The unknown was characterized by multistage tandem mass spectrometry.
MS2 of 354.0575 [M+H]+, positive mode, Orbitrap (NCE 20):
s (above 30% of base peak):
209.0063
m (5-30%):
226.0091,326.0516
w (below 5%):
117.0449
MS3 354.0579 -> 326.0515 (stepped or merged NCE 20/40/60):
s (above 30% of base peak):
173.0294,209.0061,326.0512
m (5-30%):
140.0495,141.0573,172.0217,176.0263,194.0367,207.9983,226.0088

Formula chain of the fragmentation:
C17H13ClN5S+ -(N2)-> C17H13ClN3S+
{"formula": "C17H12ClN5S", "smiles": "Cc1cc(Sc2nnnn2-c2ccccc2)nc2ccc(Cl)cc12", "name": "6-chloro-4-methyl-2-quinolinyl 1-phenyl-1H-tetraazol-5-yl sulfide"}
